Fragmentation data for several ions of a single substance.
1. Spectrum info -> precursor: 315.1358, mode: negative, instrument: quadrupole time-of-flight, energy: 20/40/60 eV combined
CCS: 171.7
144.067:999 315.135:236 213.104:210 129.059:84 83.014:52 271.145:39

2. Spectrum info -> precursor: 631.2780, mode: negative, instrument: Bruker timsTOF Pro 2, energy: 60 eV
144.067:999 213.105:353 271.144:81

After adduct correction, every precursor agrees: 316.1431 from 315.1358 as [M-H]-, 316.1426 from 631.2780 as [2M-H]-.
Formula	C17H20N2O4
Fragments	from the [2M-H]- precursor, 271.144 C16H19N2O2-; 213.105 C13H13N2O-; 144.067 C6H10NO3-
Name	2-{4-[3-(1H-indol-5-yl)propanoyl]morpholin-3-yl}acetic acid
Smiles	O=C(O)CC1COCCN1C(=O)CCc1ccc2[nH]ccc2c1
